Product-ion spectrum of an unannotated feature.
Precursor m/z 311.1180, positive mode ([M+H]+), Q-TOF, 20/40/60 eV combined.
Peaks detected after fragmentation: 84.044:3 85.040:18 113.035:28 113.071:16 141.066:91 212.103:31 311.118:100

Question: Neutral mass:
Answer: 310.1100
Question: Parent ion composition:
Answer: C13H19N4O3S+
Question: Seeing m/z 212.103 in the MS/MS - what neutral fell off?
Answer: C4H5NS
Question: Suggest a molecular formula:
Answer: C13H18N4O3S
Question: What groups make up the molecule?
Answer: imide, tertiary amine, urea, morpholine, thiazole
Question: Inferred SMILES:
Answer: N1(CCCN2CCOC(c3nccs3)C2)C(=O)CNC1=O
